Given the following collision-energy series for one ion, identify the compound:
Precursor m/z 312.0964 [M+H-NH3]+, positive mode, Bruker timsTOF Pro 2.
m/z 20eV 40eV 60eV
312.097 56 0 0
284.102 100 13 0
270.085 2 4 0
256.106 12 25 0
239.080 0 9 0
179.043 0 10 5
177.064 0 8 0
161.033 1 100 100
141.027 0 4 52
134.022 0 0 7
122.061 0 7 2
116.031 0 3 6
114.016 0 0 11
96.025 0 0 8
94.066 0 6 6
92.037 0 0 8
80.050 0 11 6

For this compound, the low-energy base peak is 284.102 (C13H13F3N3O+) and the high-energy base peak is 161.033 (C6H4F3N2+).
1. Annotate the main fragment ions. 284.102 C13H13F3N3O+, 256.106 C12H13F3N3+, 161.033 C6H4F3N2+, 80.050 C5H6N+
2. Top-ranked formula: C14H15F3N4O2
3. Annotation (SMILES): Cc1cc(C(F)(F)F)nc(C(=O)N2CCCC3CC32C(N)=O)n1
